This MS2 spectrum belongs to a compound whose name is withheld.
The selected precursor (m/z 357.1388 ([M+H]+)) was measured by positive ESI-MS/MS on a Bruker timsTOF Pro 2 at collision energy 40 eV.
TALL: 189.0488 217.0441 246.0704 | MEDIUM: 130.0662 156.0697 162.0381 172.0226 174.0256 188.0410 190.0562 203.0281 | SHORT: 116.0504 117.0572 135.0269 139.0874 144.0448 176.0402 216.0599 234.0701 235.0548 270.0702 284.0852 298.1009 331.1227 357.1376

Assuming [M+H]+, subtracting the adduct gives 357.1388 - 1.0073 = 356.1315 Da for the neutral.
Elemental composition C18H20N4O2S (+2.3 ppm, RDBE 11), picked from 85 formulas within 10 ppm.
Main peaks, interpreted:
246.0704 C12H12N3OS+, loss of C6H9NO
217.0441 C11H9N2OS+, loss of C7H12N2O
203.0281 C10H7N2OS+, loss of C8H14N2O
190.0562 C10H10N2S+, loss of C8H11N2O2
189.0488 C10H9N2S+, loss of C8H12N2O2
188.0410 C10H8N2S+, loss of C8H13N2O2
174.0256 C9H6N2S+, loss of C9H15N2O2
172.0226 C10H6NS+, loss of C8H15N3O2
156.0697 C10H8N2+, loss of C8H13N2O2S
Bond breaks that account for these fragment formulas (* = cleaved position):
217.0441 *C(=O)c1cccc(-n2ccnc2SC)c1
203.0281 *Sc1nccn1-c1cccc(C(*)=O)c1
190.0562 *c1cccc(-n2ccnc2SC)c1
189.0488 *c1cccc(-n2ccnc2SC)c1
Annotation: CC#CCN(CC(=O)NC)C(=O)c1cccc(-n2ccnc2SC)c1, C18H20N4O2S
